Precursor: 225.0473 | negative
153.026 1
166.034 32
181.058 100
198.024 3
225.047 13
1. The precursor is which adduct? [M-H]-
2. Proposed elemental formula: C10H8F2N2O2
3. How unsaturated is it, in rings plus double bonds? 7
4. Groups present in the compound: carboxylic acid; benzene ring; imidazole; aryl fluoride
5. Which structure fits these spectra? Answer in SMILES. C(=O)(O)Cn1c(C)nc2cc(F)c(F)cc21
6. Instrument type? Orbitrap ID-X
7. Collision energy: stepped or merged NCE 15/20/60
